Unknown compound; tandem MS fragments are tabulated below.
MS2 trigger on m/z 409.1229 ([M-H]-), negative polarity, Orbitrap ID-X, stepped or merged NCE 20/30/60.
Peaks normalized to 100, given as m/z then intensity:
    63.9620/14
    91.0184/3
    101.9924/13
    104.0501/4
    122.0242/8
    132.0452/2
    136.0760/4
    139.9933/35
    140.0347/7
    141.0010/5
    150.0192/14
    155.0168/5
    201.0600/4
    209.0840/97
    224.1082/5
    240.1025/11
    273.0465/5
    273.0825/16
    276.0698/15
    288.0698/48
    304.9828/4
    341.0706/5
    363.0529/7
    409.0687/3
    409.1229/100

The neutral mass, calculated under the [M-H]- assumption, is 409.1229 + 1.0073 = 410.1302 Da.
Formula: C22H22N2O4S, +0.4 ppm, RDBE 13 (one of 101 candidates at 5 ppm).
Subformula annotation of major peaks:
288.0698 C15H14NO3S-, loss of C7H7NO
276.0698 C14H14NO3S-, loss of C8H7NO
155.0168 C7H7O2S-, loss of C15H14N2O2
139.9933 C6H4O2S-, loss of C16H17N2O2
63.9620 O2S-, loss of C22H21N2O2
Substructure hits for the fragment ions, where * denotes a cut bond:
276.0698 *c1ccc(S(=O)(=O)N(C)c2ccccc2OC)cc1
139.9933 *c1ccc(S(*)(=O)=O)cc1
Compound: COc1ccccc1N(C)S(=O)(=O)c1ccc(C(=O)NCc2ccccc2)cc1; Formula: C22H22N2O4S
